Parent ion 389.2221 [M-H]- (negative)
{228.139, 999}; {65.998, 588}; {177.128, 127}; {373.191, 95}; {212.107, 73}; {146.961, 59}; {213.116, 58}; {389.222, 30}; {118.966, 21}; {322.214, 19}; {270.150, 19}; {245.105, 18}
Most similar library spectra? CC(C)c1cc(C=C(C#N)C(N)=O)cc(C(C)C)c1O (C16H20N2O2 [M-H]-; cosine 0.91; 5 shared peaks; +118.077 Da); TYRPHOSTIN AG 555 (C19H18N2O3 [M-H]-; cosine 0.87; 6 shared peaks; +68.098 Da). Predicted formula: C25H30N2O2. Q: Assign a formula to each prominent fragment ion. 373.191 C24H25N2O2-; 228.139 C15H18NO-; 177.128 C12H17O-. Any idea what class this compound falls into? Hydroxycinnamic acids and derivatives. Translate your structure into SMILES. CC(C)c1cc(C=C(C#N)C(=O)NCCCc2ccccc2)cc(C(C)C)c1O. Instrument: Orbitrap ID-X. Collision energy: NCE 60%.
